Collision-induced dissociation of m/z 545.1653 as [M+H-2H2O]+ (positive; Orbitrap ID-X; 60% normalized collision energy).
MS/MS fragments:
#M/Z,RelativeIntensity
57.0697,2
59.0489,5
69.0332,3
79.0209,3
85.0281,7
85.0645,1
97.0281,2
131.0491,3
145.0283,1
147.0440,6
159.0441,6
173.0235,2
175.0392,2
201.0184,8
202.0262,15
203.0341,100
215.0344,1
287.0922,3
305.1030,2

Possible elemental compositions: C27H32O14 (-0.1 ppm), C25H34ClN6O4PS (+0.5 ppm), C26H26F5N6O2P (+2.8 ppm), C22H40ClF2N2O5PS2 (+3.2 ppm); 381 CHNOPSFCl formulas within 5 ppm
Neutral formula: C27H32O14
Which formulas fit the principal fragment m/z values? 203.0341 C11H7O4+; 202.0262 C11H6O4+; 201.0184 C11H5O4+; 159.0441 C10H7O2+; 147.0440 C9H7O2+; 85.0281 C4H5O2+; 59.0489 C3H7O+
Structure, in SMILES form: CC1OC(OCC2OC(Oc3cc(O)c4c(c3)OC(c3ccc(O)cc3)CC4=O)C(O)C(O)C2O)C(O)C(O)C1O
Best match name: Naringenin-7-O-rutinoside
Which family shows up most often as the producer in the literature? Rutaceae
